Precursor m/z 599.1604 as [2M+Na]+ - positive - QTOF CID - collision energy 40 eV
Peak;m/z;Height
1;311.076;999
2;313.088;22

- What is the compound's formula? C13H12N4O4
